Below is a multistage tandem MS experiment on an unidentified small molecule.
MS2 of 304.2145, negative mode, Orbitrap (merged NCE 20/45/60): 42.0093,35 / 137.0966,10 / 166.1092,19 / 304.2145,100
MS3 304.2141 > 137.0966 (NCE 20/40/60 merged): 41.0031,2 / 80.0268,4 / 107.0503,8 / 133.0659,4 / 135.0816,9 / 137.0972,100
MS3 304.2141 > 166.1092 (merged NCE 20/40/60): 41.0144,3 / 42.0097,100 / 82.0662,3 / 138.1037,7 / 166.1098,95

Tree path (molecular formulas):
C16H26N5O- -(C7H13N5)-> C9H13O-
C16H26N5O- -(C9H14O)-> C7H12N5-
- Ionized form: [M-H]-
- What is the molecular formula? C16H27N5O
- Give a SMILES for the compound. CC1CCCCC1CC(=O)N1CCCC(Cc2nn[nH]n2)C1
